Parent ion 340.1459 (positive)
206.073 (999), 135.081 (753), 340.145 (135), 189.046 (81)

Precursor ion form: [M+H]+. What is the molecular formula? C19H18FN3O2. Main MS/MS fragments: 206.073 C10H9FN3O+, 189.046 C10H6FN2O+, 135.081 C9H11O+. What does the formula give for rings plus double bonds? 12. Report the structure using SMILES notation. COc1cccc(C(C)NC(=O)c2c[nH]nc2-c2ccccc2F)c1. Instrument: Bruker timsTOF Pro 2. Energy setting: 20 eV. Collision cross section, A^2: 177.4.
